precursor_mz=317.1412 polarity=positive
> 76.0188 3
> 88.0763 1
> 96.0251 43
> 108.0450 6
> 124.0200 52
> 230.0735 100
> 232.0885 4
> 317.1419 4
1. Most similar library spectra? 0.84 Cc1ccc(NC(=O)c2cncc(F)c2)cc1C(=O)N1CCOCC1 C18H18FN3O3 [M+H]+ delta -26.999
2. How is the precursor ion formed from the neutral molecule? [M+H]+
3. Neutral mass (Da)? 316.1336
4. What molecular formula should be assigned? C16H17FN4O2
5. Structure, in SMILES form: O=C(Nc1ccc(CN2CCOCC2)cn1)c1cncc(F)c1
6. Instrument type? Bruker timsTOF Pro 2
7. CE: 20/40/60 eV combined
8. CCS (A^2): 181.6
